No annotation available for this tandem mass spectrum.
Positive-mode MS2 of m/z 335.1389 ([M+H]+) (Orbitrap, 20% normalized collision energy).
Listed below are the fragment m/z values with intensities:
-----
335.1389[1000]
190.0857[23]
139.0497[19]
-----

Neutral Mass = 334.1317
Precursor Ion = C20H19N2O3+
Formula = C20H18N2O3
Smiles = CCOc1ccc(-c2cc(=O)n(CC(=O)c3ccccc3)cn2)cc1
